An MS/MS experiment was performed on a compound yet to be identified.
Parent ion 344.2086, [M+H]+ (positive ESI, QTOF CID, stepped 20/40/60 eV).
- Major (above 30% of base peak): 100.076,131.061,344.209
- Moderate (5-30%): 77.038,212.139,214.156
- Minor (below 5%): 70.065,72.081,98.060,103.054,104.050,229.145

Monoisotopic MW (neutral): 343.2008
Propose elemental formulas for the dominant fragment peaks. 214.156 C10H20N3O2+; 212.139 C10H18N3O2+; 131.061 C8H7N2+; 100.076 C5H10NO+; 77.038 C6H5+
Mass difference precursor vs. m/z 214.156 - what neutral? C8H6N2
Which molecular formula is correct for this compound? C18H25N5O2
Unsaturation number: 9
Any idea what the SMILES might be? O=C(CN1CCOCC1)N1CCN(Cc2cccc3cn[nH]c23)CC1
